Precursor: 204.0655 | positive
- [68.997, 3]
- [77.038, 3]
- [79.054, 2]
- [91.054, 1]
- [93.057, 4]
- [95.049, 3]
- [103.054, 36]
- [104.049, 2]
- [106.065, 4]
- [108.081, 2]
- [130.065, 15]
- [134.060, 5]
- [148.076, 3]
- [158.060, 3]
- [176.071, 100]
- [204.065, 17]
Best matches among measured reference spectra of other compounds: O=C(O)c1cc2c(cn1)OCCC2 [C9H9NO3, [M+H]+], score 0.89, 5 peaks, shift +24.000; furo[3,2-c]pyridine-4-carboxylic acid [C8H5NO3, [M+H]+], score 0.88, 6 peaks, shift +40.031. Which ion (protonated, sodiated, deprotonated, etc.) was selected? [M+H]+. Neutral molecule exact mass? 203.0582. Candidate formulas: C11H9NO3 (-0.1 ppm), C9H11F2NS (+1.0 ppm), C6H10ClN5O (+4.1 ppm), C6H12F3NOS (-4.7 ppm), C5H10N5O2P (+5.0 ppm). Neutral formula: C11H9NO3. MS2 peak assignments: 176.071 C10H10NO2+, 158.060 C10H8NO+, 130.065 C9H8N+. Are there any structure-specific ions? 77.038 = phenyl. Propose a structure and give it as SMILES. Cc1ccc2[nH]c(C(=O)O)cc(=O)c2c1. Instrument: Orbitrap ID-X, MSn scans merged into one pseudo-MS2. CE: stepped or merged NCE 20/30/40/60.
